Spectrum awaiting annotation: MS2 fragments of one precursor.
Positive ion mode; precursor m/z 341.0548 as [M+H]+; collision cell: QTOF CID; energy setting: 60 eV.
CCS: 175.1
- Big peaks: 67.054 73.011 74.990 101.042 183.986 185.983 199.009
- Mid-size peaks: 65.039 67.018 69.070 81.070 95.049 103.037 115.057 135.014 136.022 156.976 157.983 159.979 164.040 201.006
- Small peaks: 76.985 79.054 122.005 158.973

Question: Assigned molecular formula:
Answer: C15H17ClN2OS2
Question: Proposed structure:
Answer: CSCC1(CC(=O)N(C)c2nc3cc(Cl)ccc3s2)CC1
